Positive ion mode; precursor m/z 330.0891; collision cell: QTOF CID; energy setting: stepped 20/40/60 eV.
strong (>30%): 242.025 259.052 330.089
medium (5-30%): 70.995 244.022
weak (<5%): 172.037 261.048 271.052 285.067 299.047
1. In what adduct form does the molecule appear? [M+H]+
2. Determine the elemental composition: C14H14F3N3OS
3. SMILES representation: s1cc(CNC(=O)CNC)nc1-c1ccc(C(F)(F)F)cc1
4. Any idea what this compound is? 2-(methylamino)-N-({2-[4-(trifluoromethyl)phenyl]-1,3-thiazol-4-yl}methyl)acetamide
